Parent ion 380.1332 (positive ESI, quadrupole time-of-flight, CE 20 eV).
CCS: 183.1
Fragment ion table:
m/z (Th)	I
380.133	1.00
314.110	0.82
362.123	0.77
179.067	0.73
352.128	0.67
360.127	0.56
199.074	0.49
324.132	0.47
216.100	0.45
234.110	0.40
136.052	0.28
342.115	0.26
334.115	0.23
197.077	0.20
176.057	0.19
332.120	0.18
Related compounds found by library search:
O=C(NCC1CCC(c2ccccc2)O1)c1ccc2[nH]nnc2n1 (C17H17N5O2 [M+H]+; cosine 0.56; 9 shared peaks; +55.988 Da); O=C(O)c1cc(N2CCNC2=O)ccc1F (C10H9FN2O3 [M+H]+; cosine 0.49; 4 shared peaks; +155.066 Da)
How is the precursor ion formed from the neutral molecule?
[M+H]+
Neutral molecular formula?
C17H16F3N5O2
Note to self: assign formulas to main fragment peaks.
362.123 C17H15F3N5O+; 360.127 C17H16F2N5O2+; 216.100 C11H13F3N+; 199.074 C11H10F3+; 179.067 C11H9F2+
Structural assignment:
O=C(NCC(CO)Cc1ccc(C(F)(F)F)cc1)c1ccc2[nH]nnc2n1
